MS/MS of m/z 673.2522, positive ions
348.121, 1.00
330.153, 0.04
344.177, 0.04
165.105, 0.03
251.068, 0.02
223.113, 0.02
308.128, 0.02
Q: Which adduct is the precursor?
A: [2M+Na]+
Q: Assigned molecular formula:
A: C19H19NO4
Q: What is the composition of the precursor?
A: C38H38N2NaO8+
Q: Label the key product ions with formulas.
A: 348.121 C19H19NNaO4+
Q: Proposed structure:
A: O=C(O)C1CCCN1C(=O)c1ccc(COc2ccccc2)cc1
Q: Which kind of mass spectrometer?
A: Bruker timsTOF Pro 2
Q: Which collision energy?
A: 20/40/60 eV combined
Q: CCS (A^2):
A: 259.4
